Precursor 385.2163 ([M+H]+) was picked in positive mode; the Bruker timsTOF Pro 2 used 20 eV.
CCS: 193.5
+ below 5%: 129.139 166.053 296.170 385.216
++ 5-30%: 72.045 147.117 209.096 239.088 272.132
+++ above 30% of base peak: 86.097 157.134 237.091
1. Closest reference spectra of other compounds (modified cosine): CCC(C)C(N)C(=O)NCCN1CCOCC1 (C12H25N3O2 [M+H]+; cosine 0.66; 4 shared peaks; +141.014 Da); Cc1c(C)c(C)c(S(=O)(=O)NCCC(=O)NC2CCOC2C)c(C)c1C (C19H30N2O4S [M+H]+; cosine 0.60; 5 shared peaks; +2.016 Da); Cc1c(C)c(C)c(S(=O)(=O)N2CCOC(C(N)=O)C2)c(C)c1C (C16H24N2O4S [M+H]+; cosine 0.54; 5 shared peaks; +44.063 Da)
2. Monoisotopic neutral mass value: 384.2083
3. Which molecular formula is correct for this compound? C19H32N2O4S
4. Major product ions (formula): 157.134 C8H17N2O+, 147.117 C11H15+, 86.097 C5H12N+
5. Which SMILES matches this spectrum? c1(C)c(C)c(C)c(C)c(S(=O)(=O)NC(CC(C)C)C(=O)NCCO)c1C
6. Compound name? (2S)-N-(2-hydroxyethyl)-4-methyl-2-(2,3,4,5,6-pentamethylbenzenesulfonamido)pentanamide
